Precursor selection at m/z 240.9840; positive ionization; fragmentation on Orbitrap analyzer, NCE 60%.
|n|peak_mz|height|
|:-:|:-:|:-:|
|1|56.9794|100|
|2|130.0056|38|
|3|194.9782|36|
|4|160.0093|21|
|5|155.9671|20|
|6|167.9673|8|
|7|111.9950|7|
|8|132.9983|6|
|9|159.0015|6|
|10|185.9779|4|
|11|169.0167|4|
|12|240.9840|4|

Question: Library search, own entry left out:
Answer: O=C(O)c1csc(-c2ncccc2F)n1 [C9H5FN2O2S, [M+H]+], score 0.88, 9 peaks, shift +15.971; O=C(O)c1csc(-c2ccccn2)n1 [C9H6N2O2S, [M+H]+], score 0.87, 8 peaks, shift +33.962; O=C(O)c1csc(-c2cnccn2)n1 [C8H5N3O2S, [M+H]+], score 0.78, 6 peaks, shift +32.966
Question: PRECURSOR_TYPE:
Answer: [M+H]+
Question: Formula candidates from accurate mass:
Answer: C4H8ClF2O5P (+0.5 ppm), C9H2ClF5 (+0.9 ppm), C6H8O6S2 (+2.1 ppm), C9H5ClN2O2S (+2.9 ppm), C8H7Cl2FO3 (+4.6 ppm); 12 CHNOPSFCl formulas within 5 ppm
Question: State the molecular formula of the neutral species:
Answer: C9H5ClN2O2S
Question: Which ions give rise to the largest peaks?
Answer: 194.9782 C8H4ClN2S+; 160.0093 C8H4N2S+; 159.0015 C8H3N2S+; 111.9950 C5H3ClN+
Question: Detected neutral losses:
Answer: CH2O2 (formic acid (or H2O + CO)) to 194.9782
Question: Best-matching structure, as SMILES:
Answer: O=C(O)c1csc(-c2ncccc2Cl)n1
